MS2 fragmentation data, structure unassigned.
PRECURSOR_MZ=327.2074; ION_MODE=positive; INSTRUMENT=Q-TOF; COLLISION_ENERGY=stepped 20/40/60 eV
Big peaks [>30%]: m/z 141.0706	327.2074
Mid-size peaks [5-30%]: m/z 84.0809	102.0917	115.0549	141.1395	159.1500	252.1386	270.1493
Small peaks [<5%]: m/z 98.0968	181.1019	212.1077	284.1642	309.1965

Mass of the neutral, [M+H]+ basis: 327.2074 - 1.0073 = 326.2001 Da
With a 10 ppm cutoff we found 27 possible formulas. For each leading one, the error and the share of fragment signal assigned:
C11H28FN6O2P +1.8 ppm, 83%
C20H26N2O2 +2.1 ppm, 100%
C10H24F2N8O2 +3.4 ppm, 93%
C12H30N4O4S +4.1 ppm, 47%
C13H23FN8O +6.9 ppm, 53%
Final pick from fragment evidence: C20H26N2O2, at +2.1 ppm, RDBE 9.
Product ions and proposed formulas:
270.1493 C17H20NO2+, loss of C3H7N
252.1386 C17H18NO+, loss of C3H9NO
159.1500 C8H19N2O+, loss of C12H8O
141.0706 C11H9+, loss of C9H18N2O2
84.0809 C5H10N+, loss of C15H17NO2
Substructure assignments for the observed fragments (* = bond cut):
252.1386 *CCN(CC(*)C)C(=O)Cc1cccc2ccccc12
159.1500 *N1CCN(CC(C)O)C(C)C1
141.0706 *Cc1cccc2ccccc12
Solution: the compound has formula C20H26N2O2 and SMILES C(=O)(Cc1cccc2ccccc12)N1CCN(CC(C)O)C(C)C1.
